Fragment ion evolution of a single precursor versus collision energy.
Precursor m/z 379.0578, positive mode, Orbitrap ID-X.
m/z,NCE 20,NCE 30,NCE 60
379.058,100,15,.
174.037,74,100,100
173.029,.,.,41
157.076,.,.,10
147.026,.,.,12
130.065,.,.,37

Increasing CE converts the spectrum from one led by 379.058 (C17H16FN2O3S2+) to one led by 174.037 (C10H8NS+).
Which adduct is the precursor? [M+H]+
Anyone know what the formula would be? C17H15FN2O3S2
Candidate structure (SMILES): c1cc(-c2ncccc2CNS(=O)(=O)c2cc(F)ccc2OC)cs1
